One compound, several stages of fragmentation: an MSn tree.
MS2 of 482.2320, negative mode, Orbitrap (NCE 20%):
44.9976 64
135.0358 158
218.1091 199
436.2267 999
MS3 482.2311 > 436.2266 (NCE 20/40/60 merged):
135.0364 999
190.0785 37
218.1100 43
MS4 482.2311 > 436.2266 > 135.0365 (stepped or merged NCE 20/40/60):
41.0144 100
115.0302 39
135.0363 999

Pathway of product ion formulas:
C24H29FN7O3- -(CH2O2)-> C23H27FN7O-
1. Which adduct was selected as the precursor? [M+HCOO]-
2. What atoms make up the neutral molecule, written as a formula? C23H28FN7O
3. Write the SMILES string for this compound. C1CN(Cc2nnnn2-c2ccc(F)cc2)CCN1C(=O)Nc1ccc(C(C)(C)C)cc1
